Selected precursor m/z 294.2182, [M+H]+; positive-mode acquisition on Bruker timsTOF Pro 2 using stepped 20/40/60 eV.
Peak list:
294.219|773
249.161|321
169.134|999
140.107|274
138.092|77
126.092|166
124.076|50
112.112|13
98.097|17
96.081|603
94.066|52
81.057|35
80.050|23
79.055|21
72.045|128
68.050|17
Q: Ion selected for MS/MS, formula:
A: C16H28N3O2+
Q: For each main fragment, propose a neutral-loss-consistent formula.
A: 249.161 C14H21N2O2+; 169.134 C9H17N2O+; 140.107 C8H14NO+; 138.092 C8H12NO+; 126.092 C7H12NO+; 96.081 C6H10N+; 94.066 C6H8N+; 72.045 C3H6NO+
Q: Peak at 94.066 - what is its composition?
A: C6H8N+
Q: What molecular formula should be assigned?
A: C16H27N3O2
Q: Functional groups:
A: amide, tertiary amine, piperidine
Q: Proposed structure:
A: CN(C)C(=O)C1CCN(Cc2ncc(C(C)(C)C)o2)CC1
